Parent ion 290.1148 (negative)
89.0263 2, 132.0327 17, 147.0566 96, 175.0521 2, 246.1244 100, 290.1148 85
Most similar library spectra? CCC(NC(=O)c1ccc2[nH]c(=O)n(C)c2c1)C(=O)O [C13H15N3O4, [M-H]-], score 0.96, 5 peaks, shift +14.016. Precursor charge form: [M-H]-. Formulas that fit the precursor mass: C14H17N3O4 (+0.6 ppm), C11H18FN3O5 (-3.3 ppm), C10H13N9O2 (+9.8 ppm); 24 CHNOPSFCl formulas within 10 ppm. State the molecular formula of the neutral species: C14H17N3O4. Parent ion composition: C14H16N3O4-. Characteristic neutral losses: CO2 (carbon dioxide) to 246.1244. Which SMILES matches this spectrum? CC(C)C(NC(=O)c1ccc2[nH]c(=O)n(C)c2c1)C(=O)O. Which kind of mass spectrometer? Bruker timsTOF Pro 2. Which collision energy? 20/40/60 eV combined. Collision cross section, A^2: 187.7.
